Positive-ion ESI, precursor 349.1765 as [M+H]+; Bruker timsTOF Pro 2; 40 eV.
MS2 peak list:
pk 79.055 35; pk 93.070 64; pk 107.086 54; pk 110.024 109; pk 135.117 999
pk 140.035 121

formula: C18H24N2O5
smiles: COC(=O)c1ncoc1COCC(=O)NC12CC3CC(CC(C3)C1)C2
